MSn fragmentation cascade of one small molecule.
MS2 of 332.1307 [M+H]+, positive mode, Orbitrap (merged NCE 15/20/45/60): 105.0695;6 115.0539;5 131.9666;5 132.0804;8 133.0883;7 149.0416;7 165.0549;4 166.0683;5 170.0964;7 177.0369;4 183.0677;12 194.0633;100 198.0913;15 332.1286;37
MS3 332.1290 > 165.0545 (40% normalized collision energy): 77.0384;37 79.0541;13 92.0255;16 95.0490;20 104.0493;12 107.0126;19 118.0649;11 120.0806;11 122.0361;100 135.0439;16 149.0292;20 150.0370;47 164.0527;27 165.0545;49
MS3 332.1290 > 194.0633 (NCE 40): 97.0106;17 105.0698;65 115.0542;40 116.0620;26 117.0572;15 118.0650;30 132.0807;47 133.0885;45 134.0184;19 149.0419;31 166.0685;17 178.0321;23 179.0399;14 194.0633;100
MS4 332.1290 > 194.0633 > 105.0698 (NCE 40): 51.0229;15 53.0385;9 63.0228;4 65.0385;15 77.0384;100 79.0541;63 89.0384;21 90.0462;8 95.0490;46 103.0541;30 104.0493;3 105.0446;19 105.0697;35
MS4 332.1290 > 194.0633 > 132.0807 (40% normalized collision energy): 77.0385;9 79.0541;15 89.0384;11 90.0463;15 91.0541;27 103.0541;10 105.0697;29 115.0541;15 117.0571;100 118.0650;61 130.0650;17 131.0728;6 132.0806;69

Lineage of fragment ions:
C18H22NO3S+ -(C9H13NS)-> C9H9O3+
C18H22NO3S+ -(C8H10O2)-> C10H12NOS+ -(CH2OS)-> C9H10N+
Formula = C18H21NO3S
Smiles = COc1cccc(C(=O)c2c(N)sc3c2CCC(C)C3)c1OC
